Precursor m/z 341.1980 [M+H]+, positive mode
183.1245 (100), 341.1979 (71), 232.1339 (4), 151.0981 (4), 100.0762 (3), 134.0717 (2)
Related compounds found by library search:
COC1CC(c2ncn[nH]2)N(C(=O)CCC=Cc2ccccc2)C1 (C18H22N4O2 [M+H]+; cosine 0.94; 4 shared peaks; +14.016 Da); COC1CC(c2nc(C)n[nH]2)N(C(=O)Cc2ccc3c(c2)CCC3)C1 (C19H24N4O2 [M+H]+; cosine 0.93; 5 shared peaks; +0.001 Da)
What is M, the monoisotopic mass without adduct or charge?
340.1899
Possible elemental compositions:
C19H24N4O2 (+2.3 ppm), C14H24F4N4O (+6.2 ppm), C13H29ClN4O4 (+8.8 ppm); 37 CHNOPSFCl formulas within 10 ppm
Write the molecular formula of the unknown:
C19H24N4O2
Substructures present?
amide, methoxy, benzene ring, pyrrolidine
What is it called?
1-[(2S,4R)-4-methoxy-2-(3-methyl-1H-1,2,4-triazol-5-yl)pyrrolidin-1-yl]-5-phenylpent-4-en-1-one
What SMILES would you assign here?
COC1CC(c2nc(C)n[nH]2)N(C(=O)CCC=Cc2ccccc2)C1
MS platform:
Bruker timsTOF Pro 2
Collision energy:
20 eV
Collision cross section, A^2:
177.0
